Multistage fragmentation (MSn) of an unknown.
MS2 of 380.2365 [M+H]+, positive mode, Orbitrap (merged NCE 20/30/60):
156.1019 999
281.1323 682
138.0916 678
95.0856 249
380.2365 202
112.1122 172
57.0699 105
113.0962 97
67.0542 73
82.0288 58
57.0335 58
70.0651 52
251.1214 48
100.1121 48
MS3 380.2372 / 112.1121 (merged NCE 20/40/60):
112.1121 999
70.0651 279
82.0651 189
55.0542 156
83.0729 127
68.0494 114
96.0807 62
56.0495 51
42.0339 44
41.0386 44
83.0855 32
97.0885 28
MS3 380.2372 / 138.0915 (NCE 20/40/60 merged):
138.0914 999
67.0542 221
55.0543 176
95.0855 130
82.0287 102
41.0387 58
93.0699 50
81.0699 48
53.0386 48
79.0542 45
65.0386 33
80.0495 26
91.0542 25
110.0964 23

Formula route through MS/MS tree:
C20H34N3O2S+, minus C13H20N2O2S gives C7H14N+
C20H34N3O2S+, minus C12H22N2OS gives C8H12NO+
- Which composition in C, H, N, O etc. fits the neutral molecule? C20H33N3O2S
- What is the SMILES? CC1CCN(C(CNC(=O)N2CCC(O)C(C)(C)C2)c2cccs2)CC1
